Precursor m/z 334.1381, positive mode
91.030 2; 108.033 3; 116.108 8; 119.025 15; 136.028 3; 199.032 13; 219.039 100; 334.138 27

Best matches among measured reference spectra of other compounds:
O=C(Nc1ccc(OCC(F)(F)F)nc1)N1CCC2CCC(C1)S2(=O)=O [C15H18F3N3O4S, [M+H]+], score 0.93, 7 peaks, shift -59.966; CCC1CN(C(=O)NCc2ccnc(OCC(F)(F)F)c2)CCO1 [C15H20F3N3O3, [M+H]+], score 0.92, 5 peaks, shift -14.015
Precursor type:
[M+H]+
Formula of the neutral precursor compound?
C14H18F3N3O3
What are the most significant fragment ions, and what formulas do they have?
219.039 C8H6F3N2O2+, 116.108 C6H14NO+
double_bond_equivalents:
6
Q: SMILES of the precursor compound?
CCC1COCCN1C(=O)Nc1ccnc(OCC(F)(F)F)c1
Instrument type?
Bruker timsTOF Pro 2
CE:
20/40/60 eV combined
CCS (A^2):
177.9
